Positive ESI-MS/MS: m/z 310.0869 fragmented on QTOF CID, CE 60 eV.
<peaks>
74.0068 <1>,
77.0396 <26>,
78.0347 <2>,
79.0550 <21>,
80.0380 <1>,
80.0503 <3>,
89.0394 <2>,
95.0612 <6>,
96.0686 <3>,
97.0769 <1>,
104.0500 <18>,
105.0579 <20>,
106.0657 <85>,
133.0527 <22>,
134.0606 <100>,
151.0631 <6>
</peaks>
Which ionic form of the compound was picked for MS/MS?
[M+H]+
What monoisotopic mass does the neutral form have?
309.0783
Which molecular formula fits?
C13H15N3O4S
Deduced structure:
Cc1cc(NS(=O)(=O)c2cn(C)c(C)n2)ccc1C(=O)O
